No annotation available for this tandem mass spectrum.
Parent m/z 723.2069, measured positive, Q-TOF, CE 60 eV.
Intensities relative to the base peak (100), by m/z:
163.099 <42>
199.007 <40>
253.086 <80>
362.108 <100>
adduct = [2M+H]+
formula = C18H19NO5S
smiles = O=S(=O)(c1ccc2c(c1)OCCO2)N1CCOC(c2ccccc2)C1
